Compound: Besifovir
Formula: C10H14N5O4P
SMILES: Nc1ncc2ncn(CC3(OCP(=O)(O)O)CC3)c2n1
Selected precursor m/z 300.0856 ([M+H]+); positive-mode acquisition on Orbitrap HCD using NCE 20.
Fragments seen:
{136.0618, 100%} {300.0855, 26%} {165.0312, 9%} {71.0490, 5%}
